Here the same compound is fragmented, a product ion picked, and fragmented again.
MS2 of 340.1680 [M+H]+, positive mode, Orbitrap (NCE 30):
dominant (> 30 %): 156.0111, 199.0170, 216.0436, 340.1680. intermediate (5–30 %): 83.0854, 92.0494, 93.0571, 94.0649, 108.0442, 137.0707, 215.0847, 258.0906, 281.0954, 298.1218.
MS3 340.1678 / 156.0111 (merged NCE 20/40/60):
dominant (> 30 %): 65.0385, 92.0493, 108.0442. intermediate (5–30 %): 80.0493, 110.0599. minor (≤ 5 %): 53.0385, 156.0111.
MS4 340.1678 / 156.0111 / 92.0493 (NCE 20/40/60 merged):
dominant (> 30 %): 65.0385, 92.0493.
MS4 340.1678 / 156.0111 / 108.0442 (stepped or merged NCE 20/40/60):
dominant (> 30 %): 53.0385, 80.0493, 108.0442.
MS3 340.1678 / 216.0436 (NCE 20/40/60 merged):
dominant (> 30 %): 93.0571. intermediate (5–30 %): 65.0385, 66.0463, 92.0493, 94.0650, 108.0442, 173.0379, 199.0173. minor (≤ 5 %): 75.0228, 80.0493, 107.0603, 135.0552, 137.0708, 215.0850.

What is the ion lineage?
C16H26N3O3S+, minus C10H20N2O gives C6H6NO2S+, minus O2S gives C6H6N+
C16H26N3O3S+, minus C10H20N2O gives C6H6NO2S+, minus OS gives C6H6NO+
C16H26N3O3S+, minus C9H16 gives C7H10N3O3S+
formula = C16H25N3O3S
smiles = CC(C)NS(=O)(=O)c1ccc(NC(=O)NC2CCCCC2)cc1
name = 4-{[(cyclohexylamino)carbonyl]amino}-N-isopropylbenzenesulfonamide
